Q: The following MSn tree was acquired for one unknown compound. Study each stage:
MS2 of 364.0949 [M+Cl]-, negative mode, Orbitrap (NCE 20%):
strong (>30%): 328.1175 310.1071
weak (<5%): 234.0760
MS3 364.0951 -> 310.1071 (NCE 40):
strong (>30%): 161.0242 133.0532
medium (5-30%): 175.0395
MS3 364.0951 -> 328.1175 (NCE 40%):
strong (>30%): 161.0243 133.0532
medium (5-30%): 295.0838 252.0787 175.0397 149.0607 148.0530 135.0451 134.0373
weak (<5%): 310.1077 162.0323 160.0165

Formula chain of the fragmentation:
C18H19ClNO5- -(ClH3O)-> C18H16NO4-
C18H19ClNO5- -(ClH)-> C18H18NO5-
MolecularFormula:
C18H19NO5
SMILES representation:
COc1cc(C=CC(=O)NCC(O)c2ccc(O)cc2)ccc1O
Identity:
N-Feruloyloctopamine
